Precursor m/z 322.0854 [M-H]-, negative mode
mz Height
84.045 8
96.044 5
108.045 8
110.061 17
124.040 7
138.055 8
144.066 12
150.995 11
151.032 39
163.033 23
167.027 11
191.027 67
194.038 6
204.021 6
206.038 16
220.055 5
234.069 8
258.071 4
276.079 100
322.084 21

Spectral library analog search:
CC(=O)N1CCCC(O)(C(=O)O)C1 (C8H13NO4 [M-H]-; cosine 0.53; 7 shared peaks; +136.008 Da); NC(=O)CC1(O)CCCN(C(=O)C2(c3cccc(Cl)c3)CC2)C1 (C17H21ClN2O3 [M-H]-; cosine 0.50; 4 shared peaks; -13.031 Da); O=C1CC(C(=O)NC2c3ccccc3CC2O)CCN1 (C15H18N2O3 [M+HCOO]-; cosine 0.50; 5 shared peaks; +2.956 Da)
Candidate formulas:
C16H18ClNO4 (+0.7 ppm), C11H19Cl2N5O2 (+3.4 ppm), C9H20F3N3O2S2 (-6.9 ppm), C19H14FNO3 (-9.6 ppm); 65 CHNOPSFCl formulas within 10 ppm
Deduce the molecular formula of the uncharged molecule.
C16H18ClNO4
Output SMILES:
Clc1cccc(C2(C(=O)N3CCCC(O)(C(=O)O)C3)CC2)c1
Instrument:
Bruker timsTOF Pro 2
Which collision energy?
40 eV
CCS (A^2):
176.9
